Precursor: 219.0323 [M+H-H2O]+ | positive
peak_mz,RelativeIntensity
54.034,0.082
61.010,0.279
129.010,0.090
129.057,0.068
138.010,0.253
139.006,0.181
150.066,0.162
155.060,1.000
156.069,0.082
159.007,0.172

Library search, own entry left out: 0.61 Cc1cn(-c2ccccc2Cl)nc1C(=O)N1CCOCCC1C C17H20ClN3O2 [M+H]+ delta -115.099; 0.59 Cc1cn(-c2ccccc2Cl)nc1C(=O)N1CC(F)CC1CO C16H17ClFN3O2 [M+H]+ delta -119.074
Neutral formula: C11H9ClN2O2
What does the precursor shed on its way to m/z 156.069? CClO
Connectivity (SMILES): Cc1cn(-c2ccccc2Cl)nc1C(=O)O
MS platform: Orbitrap ID-X
Collision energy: NCE 45
